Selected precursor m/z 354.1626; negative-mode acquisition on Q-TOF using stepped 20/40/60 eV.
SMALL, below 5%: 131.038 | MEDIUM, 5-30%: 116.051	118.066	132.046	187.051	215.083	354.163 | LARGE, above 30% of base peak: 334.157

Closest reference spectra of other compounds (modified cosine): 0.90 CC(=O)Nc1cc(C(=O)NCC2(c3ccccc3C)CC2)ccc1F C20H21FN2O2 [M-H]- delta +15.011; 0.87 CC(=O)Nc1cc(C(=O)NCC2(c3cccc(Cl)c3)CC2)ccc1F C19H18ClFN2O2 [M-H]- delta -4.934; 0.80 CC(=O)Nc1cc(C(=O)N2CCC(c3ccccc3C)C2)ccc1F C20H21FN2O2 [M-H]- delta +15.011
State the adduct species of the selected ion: [M-H]-
Formula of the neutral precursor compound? C20H22FN3O2
Assign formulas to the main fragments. 334.157 C20H20N3O2-, 215.083 C12H11N2O2-, 132.046 C8H6NO-
Groups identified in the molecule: amide, aniline nitrogen, benzene ring, aryl fluoride
Structure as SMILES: CC(=O)Nc1cc(C(=O)NCC(C)N2CCc3ccccc32)ccc1F
